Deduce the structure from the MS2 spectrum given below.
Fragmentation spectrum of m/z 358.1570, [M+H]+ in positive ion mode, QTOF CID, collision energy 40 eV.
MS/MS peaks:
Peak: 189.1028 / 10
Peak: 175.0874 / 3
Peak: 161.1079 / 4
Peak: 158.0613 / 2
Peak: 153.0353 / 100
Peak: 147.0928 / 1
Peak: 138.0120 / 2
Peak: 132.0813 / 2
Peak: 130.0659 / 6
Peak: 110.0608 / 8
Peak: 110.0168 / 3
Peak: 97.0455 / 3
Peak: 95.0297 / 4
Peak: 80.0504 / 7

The [M+H]+ assignment implies a neutral mass of 358.1570 - 1.0073 = 357.1497 Da.
For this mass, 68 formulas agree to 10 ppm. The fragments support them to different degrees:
C12H20FN9OS +0.5 ppm, 100%
C16H21F2N3O4 -0.8 ppm, 100%
C17H25FNO4P -2.2 ppm, 100%
C19H20FN3O3 +2.4 ppm, 100%
No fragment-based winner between C19H20FN3O3 and C16H21F2N3O4; C19H20FN3O3 is assigned (+2.4 ppm, RDBE 11).
Fragment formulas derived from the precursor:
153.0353 C8H6FO2+, loss of C11H15N3O
95.0297 C6H4F+, loss of C13H17N3O3
Annotated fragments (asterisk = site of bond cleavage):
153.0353 *C(=O)c1cc(F)ccc1OC
95.0297 *c1ccc(F)cc1*
Compound: 5-fluoro-2-methoxy-N-{[(2R,3S)-1-methyl-5-oxo-2-(pyridin-4-yl)pyrrolidin-3-yl]methyl}benzamide. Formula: C19H20FN3O3. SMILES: COc1ccc(F)cc1C(=O)NCC1CC(=O)N(C)C1c1ccncc1.
